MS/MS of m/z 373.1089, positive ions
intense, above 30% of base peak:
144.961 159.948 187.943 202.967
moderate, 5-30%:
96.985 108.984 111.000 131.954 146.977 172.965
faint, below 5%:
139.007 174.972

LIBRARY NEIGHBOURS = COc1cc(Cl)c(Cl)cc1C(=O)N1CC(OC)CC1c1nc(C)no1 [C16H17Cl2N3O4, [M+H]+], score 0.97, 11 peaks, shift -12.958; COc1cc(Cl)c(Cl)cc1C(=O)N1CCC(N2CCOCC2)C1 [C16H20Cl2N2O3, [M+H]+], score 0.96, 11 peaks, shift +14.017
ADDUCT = [M+H]+
FORMULA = C17H22Cl2N2O3
GROUPS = amide; methoxy; tertiary amine; benzene ring; piperazine; aryl chloride
SMILES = C1CN(C2CCOCC2)CCN1C(=O)c1cc(Cl)c(Cl)cc1OC
INSTRUMENT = Bruker timsTOF Pro 2
COLLISION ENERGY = 60 eV
CCS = 190.1
